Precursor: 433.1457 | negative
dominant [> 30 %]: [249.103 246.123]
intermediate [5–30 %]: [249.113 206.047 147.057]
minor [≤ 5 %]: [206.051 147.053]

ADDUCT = [M+Cl]-
FORMULA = C21H23FN4O3
SMILES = CCCC(NC(=O)NCc1ccc(F)cc1)C(=O)Nc1ccc2oc(C)nc2c1
INSTRUMENT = Bruker timsTOF Pro 2
COLLISION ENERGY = 40 eV
CCS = 206.3
